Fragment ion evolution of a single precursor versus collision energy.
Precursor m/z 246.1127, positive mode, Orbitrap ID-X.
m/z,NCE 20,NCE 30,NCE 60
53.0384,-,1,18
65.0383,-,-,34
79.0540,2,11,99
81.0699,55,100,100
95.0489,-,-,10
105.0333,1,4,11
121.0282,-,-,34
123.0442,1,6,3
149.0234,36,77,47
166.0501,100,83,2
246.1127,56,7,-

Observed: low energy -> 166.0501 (C8H8NO3+) base peak; high energy -> 81.0699 (C6H9+) base peak.
ADDUCT: [M+H]+
FRAGMENTS: 166.0501 C8H8NO3+; 149.0234 C8H5O3+; 121.0282 C7H5O2+; 105.0333 C7H5O+; 95.0489 C6H7O+; 81.0699 C6H9+; 79.0540 C6H7+; 65.0383 C5H5+
FORMULA: C14H15NO3
SMILES: OC(=O)c1cccc(C(=O)NC2CC=CCC2)c1
